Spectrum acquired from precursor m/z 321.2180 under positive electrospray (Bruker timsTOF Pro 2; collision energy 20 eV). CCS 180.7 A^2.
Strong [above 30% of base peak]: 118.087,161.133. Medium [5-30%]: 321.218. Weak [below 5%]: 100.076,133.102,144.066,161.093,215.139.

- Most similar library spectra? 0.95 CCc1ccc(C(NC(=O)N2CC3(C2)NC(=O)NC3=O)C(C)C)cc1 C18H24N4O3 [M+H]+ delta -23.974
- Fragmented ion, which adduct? [M+H]+
- Which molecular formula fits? C18H28N2O3
- Product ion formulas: 161.133 C12H17+, 161.093 C6H13N2O3+, 144.066 C6H10NO3+, 118.087 C5H12NO2+
- Detected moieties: alcohol; urea; benzene ring; morpholine
- Tentative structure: c1(C(NC(=O)N2CCOC(CO)C2)C(C)C)ccc(CC)cc1
- Compound: N-[1-(4-ethylphenyl)-2-methylpropyl]-2-(hydroxymethyl)morpholine-4-carboxamide
